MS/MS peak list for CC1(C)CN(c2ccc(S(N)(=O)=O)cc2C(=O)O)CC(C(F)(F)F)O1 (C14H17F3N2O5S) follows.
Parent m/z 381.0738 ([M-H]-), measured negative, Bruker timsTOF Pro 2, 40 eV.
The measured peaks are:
INTENSE: m/z 91.0007 [C3HF2O-], 108.0229, 111.0070 [C3H2F3O-], 155.9895, 172.0079 [C6H6NO3S-], 196.0079 [C8H6NO3S-], 212.0271, 224.0625, 267.0813 [C12H15N2O3S-], 277.0656 [C13H13N2O3S-]
MODERATE: m/z 77.9666 [NO2S-], 170.0277 [C7H8NO2S-], 183.0232 [C7H7N2O2S-], 223.0554, 239.0301
CCS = 184.2
